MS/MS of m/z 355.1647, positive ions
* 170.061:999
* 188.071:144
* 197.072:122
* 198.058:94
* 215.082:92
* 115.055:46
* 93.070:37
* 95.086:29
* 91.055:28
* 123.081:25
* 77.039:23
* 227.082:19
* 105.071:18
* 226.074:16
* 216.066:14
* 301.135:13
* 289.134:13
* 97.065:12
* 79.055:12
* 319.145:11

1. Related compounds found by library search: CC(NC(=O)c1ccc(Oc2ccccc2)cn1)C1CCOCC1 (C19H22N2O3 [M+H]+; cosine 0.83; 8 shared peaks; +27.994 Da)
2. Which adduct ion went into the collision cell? [M+H]+
3. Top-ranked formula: C20H22N2O4
4. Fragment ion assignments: 197.072 C12H9N2O+, 188.071 C11H10NO2+, 170.061 C11H8NO+
5. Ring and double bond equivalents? 11
6. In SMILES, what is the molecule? O=C(NC1CC(O)C12CCOCC2)c1cc(Oc2ccccc2)ccn1
7. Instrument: Bruker timsTOF Pro 2
8. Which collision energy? 40 eV
9. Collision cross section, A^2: 186.0
